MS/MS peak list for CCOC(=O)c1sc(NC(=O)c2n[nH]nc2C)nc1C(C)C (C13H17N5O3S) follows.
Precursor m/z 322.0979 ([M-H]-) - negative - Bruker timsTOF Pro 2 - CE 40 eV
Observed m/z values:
69.975[2%],79.029[6%],82.041[61%] "C3H4N3-",97.970[22%],99.026[7%],112.023[7%] "C5H6NS-",117.002[4%],118.030[3%],139.034[100%] "C6H7N2S-",144.012[18%],150.042[9%],157.020[4%],163.033[5%],167.028[80%] "C7H7N2OS-",179.066[3%],213.070[58%] "C9H13N2O2S-",251.086[5%],322.097[2%] "C13H16N5O3S-"
CCS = 182.3
